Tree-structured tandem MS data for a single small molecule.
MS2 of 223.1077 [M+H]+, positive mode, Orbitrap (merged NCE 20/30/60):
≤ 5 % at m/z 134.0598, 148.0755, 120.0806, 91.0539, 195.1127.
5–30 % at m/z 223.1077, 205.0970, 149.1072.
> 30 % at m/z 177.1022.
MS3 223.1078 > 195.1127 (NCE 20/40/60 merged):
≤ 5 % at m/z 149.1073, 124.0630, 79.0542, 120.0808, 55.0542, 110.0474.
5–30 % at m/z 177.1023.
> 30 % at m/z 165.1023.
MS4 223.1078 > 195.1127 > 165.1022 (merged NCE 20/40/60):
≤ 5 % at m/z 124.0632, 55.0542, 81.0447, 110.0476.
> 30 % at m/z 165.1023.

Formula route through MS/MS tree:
C11H15N2O3+ -(CO)-> C10H15N2O2+ -(CH2O)-> C9H13N2O+
formula: C11H14N2O3
smiles: O=C(O)Cn1nc2c(cc1=O)CCCCC2
